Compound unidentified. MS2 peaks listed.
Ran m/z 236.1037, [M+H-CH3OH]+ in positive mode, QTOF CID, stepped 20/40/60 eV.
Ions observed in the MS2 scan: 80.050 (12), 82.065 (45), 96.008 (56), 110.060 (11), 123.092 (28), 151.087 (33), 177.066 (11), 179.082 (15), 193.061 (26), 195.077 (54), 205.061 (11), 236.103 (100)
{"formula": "C12H17N3O4", "smiles": "CNC(=O)C1(COC)CCCN1C(=O)c1ccon1"}
